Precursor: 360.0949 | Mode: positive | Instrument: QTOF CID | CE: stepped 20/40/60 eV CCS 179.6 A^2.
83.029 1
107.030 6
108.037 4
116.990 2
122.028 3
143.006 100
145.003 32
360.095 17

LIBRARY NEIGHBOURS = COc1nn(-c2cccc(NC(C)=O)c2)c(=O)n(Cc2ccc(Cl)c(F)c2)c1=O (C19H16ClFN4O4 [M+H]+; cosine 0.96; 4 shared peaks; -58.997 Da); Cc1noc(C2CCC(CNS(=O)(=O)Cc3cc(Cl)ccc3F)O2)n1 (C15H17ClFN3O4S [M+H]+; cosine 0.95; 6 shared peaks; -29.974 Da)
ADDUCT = [M+H]+
FORMULA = C15H19ClFN3O2S
FRAGMENTS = 143.006 C7H5ClF+, 108.037 C7H5F+, 107.030 C7H4F+
SMILES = c1(S(=O)(=O)N(C)CC)c(C)nn(Cc2ccc(Cl)cc2F)c1C
